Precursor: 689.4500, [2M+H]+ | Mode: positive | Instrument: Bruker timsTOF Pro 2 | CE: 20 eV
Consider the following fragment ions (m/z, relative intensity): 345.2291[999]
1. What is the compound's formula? C19H28N4O2
2. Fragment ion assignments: 345.2291 C19H29N4O2+
